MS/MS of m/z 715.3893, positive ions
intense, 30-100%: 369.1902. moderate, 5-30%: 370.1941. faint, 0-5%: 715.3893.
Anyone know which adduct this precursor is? [2M+Na]+. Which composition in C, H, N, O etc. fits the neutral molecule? C18H26N4O3. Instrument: Bruker timsTOF Pro 2. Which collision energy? stepped 20/40/60 eV. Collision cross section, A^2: 267.2.
